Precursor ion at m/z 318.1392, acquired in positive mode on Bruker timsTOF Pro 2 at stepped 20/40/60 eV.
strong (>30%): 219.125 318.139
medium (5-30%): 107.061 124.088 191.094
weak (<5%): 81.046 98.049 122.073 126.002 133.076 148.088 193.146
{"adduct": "[M+H]+", "precursor_ion": "C15H20N5OS+", "fragments": "219.125 C11H15N4O+; 191.094 C9H11N4O+; 107.061 C6H7N2+", "formula": "C15H19N5OS", "rdbe": "9", "smiles": "CN(Cc1ncccn1)C1CCN(C(=O)Nc2ccsc2)C1"}
